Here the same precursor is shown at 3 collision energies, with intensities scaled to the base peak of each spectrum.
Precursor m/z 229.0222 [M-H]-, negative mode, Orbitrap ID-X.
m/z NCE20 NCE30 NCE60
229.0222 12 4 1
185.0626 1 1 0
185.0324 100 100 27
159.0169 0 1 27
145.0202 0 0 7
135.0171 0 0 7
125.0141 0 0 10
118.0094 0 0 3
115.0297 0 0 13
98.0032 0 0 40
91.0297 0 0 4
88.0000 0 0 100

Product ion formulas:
185.0324 C8H4F3N2-, 125.0141 C8HN2-, 115.0297 C7H3N2-, 98.0032 C7N-
Elemental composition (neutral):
C9H5F3N2O2
Annotation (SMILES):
O=C(O)c1ccn2cc(C(F)(F)F)nc2c1
